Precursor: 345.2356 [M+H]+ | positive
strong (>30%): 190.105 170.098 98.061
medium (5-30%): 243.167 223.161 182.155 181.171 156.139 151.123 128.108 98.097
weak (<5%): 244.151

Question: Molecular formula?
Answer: C18H30F2N2O2
Question: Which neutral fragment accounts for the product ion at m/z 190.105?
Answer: C9H17NO
Question: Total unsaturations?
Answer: 4
Question: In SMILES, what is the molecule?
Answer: CC(C)(C)C(=O)N1CCN(C(=O)C2CCC(F)(F)CC2)C(C)(C)C1
Question: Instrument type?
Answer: Bruker timsTOF Pro 2
Question: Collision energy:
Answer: 40 eV
Question: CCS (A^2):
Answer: 187.3
